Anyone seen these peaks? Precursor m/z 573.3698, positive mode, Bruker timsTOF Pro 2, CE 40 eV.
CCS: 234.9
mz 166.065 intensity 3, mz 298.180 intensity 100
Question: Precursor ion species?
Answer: [2M+Na]+
Question: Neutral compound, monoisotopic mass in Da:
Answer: 275.1897
Question: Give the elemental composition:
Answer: C14H26FNO3
Question: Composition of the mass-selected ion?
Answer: C28H52F2N2NaO6+
Question: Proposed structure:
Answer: CCCC(O)(CCC)CC(=O)N1CC(F)CC1CO
